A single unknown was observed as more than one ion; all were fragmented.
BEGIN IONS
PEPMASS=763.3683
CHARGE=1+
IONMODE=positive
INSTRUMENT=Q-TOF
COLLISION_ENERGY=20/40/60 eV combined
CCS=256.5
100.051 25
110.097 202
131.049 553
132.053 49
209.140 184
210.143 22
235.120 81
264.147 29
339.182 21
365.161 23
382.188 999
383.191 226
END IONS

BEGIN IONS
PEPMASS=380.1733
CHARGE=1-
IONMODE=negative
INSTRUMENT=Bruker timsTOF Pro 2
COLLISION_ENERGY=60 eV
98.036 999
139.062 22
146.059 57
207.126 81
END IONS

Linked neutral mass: 381.1805 from 763.3683 as [2M+H]+; 381.1806 from 380.1733 as [M-H]-
Q: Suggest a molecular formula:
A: C20H23N5O3
Q: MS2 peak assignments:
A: from the [M-H]- precursor, 207.126 C10H15N4O-, 146.059 C9H8NO-, 98.036 C3H4N3O-
Q: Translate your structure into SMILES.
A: Cn1c(C2C(C3CC3)CCN2C(=O)NCc2cc3ccccc3o2)n[nH]c1=O
